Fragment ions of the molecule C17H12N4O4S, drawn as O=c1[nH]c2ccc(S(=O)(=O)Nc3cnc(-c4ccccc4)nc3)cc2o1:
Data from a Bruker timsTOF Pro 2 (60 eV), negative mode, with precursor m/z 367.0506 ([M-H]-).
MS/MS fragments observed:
90.0105:83[C4N3-] 121.0172:31 133.0171:999 134.0246:314[C7H4NO2-] 143.0614:165 149.0120:101 168.0562:66[C10H6N3-] 170.0720:805[C10H8N3-] 194.0722:49 220.0876:40 258.0905:26 275.0947:33
